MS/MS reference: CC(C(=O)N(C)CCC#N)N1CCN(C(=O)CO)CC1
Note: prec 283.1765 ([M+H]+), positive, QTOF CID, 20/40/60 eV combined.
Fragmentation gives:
113.108:14[C6H13N2+] 128.071:15[C6H10NO2+] 171.114:100[C8H15N2O2+] 283.177:21[C13H23N4O3+]
Collision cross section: 166.1
